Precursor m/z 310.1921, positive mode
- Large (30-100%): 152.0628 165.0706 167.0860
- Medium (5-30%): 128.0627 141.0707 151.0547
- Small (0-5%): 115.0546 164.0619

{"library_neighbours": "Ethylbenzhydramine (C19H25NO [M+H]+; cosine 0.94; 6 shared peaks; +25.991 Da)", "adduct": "[M+H]+", "formula": "C19H23N3O", "fragments": "167.0860 C13H11+, 165.0706 C13H9+, 152.0628 C12H8+, 151.0547 C12H7+, 141.0707 C11H9+, 128.0627 C10H8+, 115.0546 C9H7+", "groups": "tertiary amine, urea, benzene ring", "smiles": "c1(-c2ccccc2)cccc(CN2CCCN(C(N)=O)CC2)c1", "instrument": "Bruker timsTOF Pro 2", "collision_energy": "60 eV", "ccs": "176.6"}
